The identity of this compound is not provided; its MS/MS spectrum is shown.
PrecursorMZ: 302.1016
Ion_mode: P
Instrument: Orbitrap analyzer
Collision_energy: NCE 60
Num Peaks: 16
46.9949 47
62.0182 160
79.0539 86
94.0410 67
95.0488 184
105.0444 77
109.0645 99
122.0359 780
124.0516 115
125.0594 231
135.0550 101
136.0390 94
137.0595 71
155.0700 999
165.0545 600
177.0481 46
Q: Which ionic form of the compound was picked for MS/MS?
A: [M+H]+
Q: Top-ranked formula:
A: C16H15NO5
Q: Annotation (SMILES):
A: COc1cc(OC)cc(C(=O)Nc2ccc3c(c2)OCO3)c1
